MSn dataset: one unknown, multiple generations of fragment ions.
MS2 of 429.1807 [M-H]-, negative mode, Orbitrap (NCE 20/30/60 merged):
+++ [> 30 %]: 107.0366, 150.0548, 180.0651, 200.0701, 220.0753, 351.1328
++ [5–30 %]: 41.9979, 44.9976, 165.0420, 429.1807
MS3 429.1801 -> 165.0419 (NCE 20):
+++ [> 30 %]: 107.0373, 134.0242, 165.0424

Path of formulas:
C26H25N2O4- -(C18H18NO)-> C8H7NO3-
1. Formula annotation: C26H26N2O4
2. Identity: N-[2-(1H-indol-3-yl)-2-(4-methoxyphenyl)ethyl]-2-(4-methoxyphenoxy)acetamide
3. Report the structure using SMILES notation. COc1ccc(OCC(=O)NCC(c2ccc(OC)cc2)c2c[nH]c3ccccc23)cc1
